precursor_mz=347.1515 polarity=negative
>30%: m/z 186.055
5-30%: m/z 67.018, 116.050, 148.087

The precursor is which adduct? [M-H]-. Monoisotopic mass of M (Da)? 348.1586. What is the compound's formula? C20H20N4O2. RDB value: 13. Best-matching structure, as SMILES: Cc1cc(N2CC3C(=O)N(c4ccccc4)C(=O)C3C2)nc(C2CC2)n1. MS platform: Orbitrap ID-X. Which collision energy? 60% (normalized).
